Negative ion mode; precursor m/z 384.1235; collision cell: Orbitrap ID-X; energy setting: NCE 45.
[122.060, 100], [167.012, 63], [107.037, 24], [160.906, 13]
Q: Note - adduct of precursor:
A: [M-H]-
Q: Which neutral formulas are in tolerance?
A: C19H20ClN5O2 (+0.6 ppm), C19H28ClNOS2 (+1.8 ppm), C19H22F3NO2S (-4.0 ppm), C18H25Cl2N3O2 (-4.2 ppm), C22H18F3NO2 (+4.7 ppm); 60 CHNOPSFCl formulas within 5 ppm
Q: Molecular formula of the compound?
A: C19H20ClN5O2
Q: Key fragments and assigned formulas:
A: 122.060 C7H8NO-
Q: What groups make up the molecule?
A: amide, methoxy, benzene ring, pyridine, piperidine, aryl chloride
Q: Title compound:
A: 1-{8-CHLORO-[1,2,4]TRIAZOLO[4,3-A]PYRIDIN-3-YL}-N-(3-METHOXYPHENYL)PIPERIDINE-4-CARBOXAMIDE
Q: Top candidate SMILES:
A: COc1cccc(NC(=O)C2CCN(c3nnc4c(Cl)cccn34)CC2)c1
